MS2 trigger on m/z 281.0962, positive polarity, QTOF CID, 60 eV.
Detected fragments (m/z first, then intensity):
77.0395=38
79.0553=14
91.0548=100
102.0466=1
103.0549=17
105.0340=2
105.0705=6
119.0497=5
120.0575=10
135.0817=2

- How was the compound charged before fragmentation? [M+H]+
- Deduce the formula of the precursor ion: C13H17N2O3S+
- m/z 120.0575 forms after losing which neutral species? C5H9N2O2S
- Assigned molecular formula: C13H16N2O3S
- Substructures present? methoxy, benzene ring, pyrazole
- Can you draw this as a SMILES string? c1cn(S(=O)(=O)c2cc(OC)c(C)cc2C)nc1C
